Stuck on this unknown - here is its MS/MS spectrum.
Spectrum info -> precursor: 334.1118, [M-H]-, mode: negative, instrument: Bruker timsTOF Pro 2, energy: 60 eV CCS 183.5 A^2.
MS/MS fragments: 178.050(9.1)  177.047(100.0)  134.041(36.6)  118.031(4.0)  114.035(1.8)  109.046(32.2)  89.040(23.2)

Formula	C18H14FN5O
Smiles	Cc1nc(NC(=O)c2ccc(C)c(F)c2)n(-c2ccc(C#N)cc2)n1
Name	N-[1-(4-cyanophenyl)-3-methyl-1H-1,2,4-triazol-5-yl]-3-fluoro-4-methylbenzamide
